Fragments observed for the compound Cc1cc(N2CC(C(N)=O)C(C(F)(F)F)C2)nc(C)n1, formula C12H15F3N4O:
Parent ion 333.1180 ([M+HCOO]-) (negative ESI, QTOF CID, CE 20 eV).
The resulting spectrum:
92.0137 8
112.0199 56
122.0711 16
132.0262 12
227.0931 70
247.0994 52
267.1059 100
287.1112 6
